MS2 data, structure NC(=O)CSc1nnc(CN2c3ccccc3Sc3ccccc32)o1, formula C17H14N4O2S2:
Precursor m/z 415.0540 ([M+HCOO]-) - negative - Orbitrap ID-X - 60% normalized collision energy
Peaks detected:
Peak: 41.9979 / 71
Peak: 44.9976 / 1000
Peak: 56.9798 / 23
Peak: 57.9750 / 78
Peak: 88.9932 / 58
Peak: 128.9992 / 99
Peak: 130.0070 / 59
Peak: 198.0369 / 33
